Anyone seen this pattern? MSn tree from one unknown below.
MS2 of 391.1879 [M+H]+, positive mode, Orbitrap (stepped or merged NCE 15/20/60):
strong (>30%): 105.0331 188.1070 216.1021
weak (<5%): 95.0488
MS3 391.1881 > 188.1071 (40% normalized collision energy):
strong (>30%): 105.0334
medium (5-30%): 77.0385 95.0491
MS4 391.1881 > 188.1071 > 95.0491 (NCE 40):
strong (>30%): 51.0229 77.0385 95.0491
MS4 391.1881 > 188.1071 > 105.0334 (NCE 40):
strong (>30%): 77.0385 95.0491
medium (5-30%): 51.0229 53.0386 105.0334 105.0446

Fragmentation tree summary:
C21H23N6O2+ -(C9H9N5O)-> C12H14NO+ -(C6H7N)-> C6H7O+
C21H23N6O2+ -(C9H9N5O)-> C12H14NO+ -(C5H9N)-> C7H5O+
FORMULA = C21H22N6O2
SMILES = O=C(NCc1nnnn1-c1ccccc1)C1CCCCN1C(=O)c1ccccc1
NAME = 1-benzoyl-N-[(1-phenyl-1H-1,2,3,4-tetrazol-5-yl)methyl]piperidine-2-carboxamide
